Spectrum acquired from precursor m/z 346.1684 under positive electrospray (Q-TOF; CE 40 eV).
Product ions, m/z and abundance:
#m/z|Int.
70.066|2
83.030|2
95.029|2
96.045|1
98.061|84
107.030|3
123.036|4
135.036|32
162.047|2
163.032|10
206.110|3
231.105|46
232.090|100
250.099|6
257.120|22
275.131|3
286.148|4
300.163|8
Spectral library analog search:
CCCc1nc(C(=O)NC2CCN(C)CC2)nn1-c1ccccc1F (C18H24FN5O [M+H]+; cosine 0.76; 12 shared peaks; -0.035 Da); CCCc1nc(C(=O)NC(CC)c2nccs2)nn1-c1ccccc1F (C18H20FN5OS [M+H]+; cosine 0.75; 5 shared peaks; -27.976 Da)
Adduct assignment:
[M+H]+
Write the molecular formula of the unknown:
C17H20FN5O2
Any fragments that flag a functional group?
70.066 = pyrrolinium (proline/pyrrolidine immonium)
What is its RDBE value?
10
Compound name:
1-(2-fluorophenyl)-N-(1-methyl-2-oxopyrrolidin-3-yl)-5-(propan-2-yl)-1H-1,2,4-triazole-3-carboxamide
Top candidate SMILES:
CC(C)c1nc(C(=O)NC2CCN(C)C2=O)nn1-c1ccccc1F
